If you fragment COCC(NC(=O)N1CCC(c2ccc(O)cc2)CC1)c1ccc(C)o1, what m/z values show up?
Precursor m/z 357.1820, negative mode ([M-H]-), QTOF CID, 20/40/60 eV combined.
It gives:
[
peak_mz 119.0494 ab 11 ann C8H7O-
peak_mz 132.0575 ab 11 ann C9H8O-
peak_mz 176.1083 ab 100 ann C11H14NO-
peak_mz 357.1820 ab 89 ann C20H25N2O4-
]
CCS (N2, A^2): 204.3
